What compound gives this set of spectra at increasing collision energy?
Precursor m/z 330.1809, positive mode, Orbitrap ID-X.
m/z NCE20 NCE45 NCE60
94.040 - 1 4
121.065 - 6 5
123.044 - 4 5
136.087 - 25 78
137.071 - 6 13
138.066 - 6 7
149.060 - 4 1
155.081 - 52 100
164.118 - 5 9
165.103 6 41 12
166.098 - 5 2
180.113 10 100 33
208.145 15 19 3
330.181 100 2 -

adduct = [M+H]+
fragments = 208.145 C11H18N3O+; 180.113 C9H14N3O+; 165.103 C9H13N2O+; 137.071 C7H9N2O+; 136.087 C7H10N3+
formula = C18H23N3O3
name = 4-[1-ethyl-3-(propan-2-yl)-1H-pyrazole-5-carbonyl]-2,3,4,5-tetrahydro-1,4-benzoxazepin-8-ol
smiles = CCn1nc(C(C)C)cc1C(=O)N1CCOc2cc(O)ccc2C1
